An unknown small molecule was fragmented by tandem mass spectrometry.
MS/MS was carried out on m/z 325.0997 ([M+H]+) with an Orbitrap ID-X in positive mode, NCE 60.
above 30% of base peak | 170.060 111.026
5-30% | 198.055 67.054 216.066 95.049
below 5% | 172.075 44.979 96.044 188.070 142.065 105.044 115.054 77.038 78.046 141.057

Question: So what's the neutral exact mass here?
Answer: 324.0932
Question: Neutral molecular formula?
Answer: C18H16N2O2S
Question: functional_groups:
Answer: amide, benzene ring, pyridine, thiophene
Question: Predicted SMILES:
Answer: O=C(NCCc1cccs1)c1cccc(Oc2ccccn2)c1
